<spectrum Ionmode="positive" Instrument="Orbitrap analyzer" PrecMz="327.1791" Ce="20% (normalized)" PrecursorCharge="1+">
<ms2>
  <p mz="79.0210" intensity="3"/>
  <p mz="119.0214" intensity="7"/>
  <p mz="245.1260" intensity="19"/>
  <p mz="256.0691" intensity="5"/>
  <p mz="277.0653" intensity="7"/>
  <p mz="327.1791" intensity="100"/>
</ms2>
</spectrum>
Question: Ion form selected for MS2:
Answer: [M+Na]+
Question: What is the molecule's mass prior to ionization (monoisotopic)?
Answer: 304.1899
Question: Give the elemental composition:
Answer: C16H24N4O2
Question: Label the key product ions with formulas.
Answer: 245.1260 C12H18N2NaO2+, 119.0214 C4H4N2NaO+
Question: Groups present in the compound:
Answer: methoxy, pyrazole
Question: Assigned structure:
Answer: COCC1(c2noc(CCn3cc(C)cn3)n2)CCCCC1
